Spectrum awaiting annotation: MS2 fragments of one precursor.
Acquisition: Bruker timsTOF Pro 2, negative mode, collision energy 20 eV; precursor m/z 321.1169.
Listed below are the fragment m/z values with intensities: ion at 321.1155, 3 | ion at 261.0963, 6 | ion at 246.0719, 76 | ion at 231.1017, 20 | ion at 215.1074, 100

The [M-H]- assignment implies a neutral mass of 321.1169 + 1.0073 = 322.1242 Da.
Formula: C17H22O4S, +0.9 ppm, RDBE 7 (one of 52 candidates at 10 ppm).
Fragment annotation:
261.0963 C15H17O2S-, loss of C2H4O2
246.0719 C14H14O2S-, loss of C3H7O2
215.1074 C14H15O2-, loss of C3H6O2S
Each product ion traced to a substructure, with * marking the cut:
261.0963 *CSCc1cc(=O)oc2cc(C)c(C(C)C)cc12
246.0719 *SCc1cc(=O)oc2cc(C)c(C(C)C)cc12
215.1074 *Cc1cc(=O)oc2cc(C)c(C(C)C)cc12
On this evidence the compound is 4-{[(2,3-dihydroxypropyl)sulfanyl]methyl}-7-methyl-6-(propan-2-yl)-2H-chromen-2-one (C17H22O4S), SMILES Cc1cc2oc(=O)cc(CSCC(O)CO)c2cc1C(C)C.
